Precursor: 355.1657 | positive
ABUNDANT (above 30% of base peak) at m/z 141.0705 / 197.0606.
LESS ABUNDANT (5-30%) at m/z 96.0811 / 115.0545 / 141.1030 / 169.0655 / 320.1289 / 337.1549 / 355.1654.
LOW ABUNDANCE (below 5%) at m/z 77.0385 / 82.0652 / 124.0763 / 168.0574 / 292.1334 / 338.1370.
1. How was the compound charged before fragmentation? [M+H]+
2. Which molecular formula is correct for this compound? C20H22N2O4
3. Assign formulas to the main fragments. 337.1549 C20H21N2O3+, 320.1289 C20H18NO3+, 197.0606 C13H9O2+, 169.0655 C12H9O+, 141.0705 C11H9+
4. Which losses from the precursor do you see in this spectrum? H2O (water) to 337.1549
5. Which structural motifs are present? amide; alcohol; benzene ring; piperidine
6. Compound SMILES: NC(=O)CC1(O)CCCN(C(=O)c2cccc(Oc3ccccc3)c2)C1
7. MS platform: Bruker timsTOF Pro 2
8. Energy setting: 20/40/60 eV combined
9. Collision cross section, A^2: 187.8
